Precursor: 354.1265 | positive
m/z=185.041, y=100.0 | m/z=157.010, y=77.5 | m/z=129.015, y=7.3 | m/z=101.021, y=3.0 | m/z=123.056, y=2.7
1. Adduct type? [M+H]+
2. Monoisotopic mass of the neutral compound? 353.1187
3. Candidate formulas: C16H17F2N3O4 (+1.4 ppm), C17H13F2N7 (-2.3 ppm), C9H20FN9OS2 (-6.8 ppm), C18H24ClNO2S (-6.8 ppm), C22H15N3O2 (+7.9 ppm); 82 CHNOPSFCl formulas within 10 ppm
4. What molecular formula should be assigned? C16H17F2N3O4
5. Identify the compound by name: (3R,5R)-1-(3-ethoxy-2,6-difluorobenzoyl)-5-(3-methyl-1,2,4-oxadiazol-5-yl)pyrrolidin-3-ol
6. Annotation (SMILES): CCOc1ccc(F)c(C(=O)N2CC(O)CC2c2nc(C)no2)c1F
7. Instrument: Bruker timsTOF Pro 2
8. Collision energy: 40 eV
9. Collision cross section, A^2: 177.9
